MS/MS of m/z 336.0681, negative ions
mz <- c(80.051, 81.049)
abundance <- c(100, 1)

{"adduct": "[M-H]-", "formula": "C16H17Cl2N3O", "precursor_ion": "C16H16Cl2N3O-", "groups": "amide; aniline nitrogen; nitrile; benzene ring; pyrrolidine; aryl chloride", "smiles": "N#CC1(C(=O)NC2CCN(c3ccc(Cl)cc3Cl)C2)CCC1", "name": "1-cyano-N-[1-(2,4-dichlorophenyl)pyrrolidin-3-yl]cyclobutane-1-carboxamide", "instrument": "Bruker timsTOF Pro 2", "collision_energy": "60 eV", "ccs": "181.6"}
